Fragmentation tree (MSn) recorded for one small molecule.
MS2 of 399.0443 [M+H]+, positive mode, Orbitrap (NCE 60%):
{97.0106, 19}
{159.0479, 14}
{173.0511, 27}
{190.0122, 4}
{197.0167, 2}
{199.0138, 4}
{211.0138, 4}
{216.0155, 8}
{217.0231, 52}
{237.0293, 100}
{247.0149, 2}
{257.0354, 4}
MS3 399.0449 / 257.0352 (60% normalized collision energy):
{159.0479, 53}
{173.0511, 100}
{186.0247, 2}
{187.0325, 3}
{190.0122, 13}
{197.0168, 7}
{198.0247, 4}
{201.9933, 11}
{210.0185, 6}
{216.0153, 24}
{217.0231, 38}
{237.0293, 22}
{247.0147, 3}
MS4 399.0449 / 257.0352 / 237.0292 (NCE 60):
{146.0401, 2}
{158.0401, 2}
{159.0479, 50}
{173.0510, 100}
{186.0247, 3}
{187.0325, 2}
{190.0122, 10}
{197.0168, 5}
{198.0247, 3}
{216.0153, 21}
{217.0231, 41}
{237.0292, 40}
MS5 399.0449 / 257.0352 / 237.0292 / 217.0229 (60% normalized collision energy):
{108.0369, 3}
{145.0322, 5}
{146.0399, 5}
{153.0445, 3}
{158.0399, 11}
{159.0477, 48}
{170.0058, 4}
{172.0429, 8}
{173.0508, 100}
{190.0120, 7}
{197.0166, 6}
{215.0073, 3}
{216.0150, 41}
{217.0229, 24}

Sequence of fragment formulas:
C17H14F3N2O2S2+, minus C6H6O2S gives C11H8F3N2S+, minus FH gives C11H7F2N2S+, minus FH gives C11H6FN2S+
- Chemical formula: C17H13F3N2O2S2
- Molecular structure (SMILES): O=C(Cc1cccs1)OC1CN(c2nc3c(C(F)(F)F)cccc3s2)C1
